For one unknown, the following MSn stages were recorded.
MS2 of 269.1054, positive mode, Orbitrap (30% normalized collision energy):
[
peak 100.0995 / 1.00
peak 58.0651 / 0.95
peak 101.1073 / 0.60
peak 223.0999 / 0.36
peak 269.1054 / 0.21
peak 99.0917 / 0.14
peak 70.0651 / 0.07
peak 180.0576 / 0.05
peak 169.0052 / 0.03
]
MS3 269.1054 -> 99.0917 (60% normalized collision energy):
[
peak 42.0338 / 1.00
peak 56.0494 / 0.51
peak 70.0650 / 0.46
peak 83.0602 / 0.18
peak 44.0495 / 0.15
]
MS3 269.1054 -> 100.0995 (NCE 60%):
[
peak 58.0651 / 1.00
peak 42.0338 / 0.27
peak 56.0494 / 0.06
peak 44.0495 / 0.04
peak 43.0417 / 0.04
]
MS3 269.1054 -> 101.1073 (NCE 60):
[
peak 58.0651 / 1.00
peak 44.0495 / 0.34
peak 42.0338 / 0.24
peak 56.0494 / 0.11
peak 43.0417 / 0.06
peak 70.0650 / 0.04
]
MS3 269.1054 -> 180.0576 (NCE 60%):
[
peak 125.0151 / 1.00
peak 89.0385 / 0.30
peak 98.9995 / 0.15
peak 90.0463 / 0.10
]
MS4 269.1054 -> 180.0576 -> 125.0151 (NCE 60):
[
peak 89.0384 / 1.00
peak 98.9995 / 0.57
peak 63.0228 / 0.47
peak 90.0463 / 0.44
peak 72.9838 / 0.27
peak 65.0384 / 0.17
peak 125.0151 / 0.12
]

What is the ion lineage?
C13H18ClN2O2+ -(C8H7ClO2)-> C5H11N2+
C13H18ClN2O2+ -(C8H6ClO2)-> C5H12N2+
C13H18ClN2O2+ -(C8H5ClO2)-> C5H13N2+
C13H18ClN2O2+ -(C3H7NO2)-> C10H11ClN+ -(C3H5N)-> C7H6Cl+
ADDUCT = [M+H]+
FORMULA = C13H17ClN2O2
SMILES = CN1CCN(C(C(=O)O)c2cccc(Cl)c2)CC1
